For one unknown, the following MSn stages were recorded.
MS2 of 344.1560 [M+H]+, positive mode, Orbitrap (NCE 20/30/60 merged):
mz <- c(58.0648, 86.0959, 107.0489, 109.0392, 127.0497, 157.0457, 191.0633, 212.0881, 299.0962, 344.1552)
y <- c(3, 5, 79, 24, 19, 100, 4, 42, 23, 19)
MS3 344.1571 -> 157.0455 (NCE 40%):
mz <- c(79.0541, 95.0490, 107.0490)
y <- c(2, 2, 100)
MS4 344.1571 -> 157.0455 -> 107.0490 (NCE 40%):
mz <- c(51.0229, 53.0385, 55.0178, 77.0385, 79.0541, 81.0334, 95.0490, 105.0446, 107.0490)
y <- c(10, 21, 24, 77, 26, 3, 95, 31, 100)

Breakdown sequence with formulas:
C19H20F2N3O+ -(C11H13N3)-> C8H7F2O+ -(CF2)-> C7H7O+
formula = C19H19F2N3O
smiles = FC(F)Oc1ccc(CN2CC(n3c(C)nc4ccccc43)C2)cc1
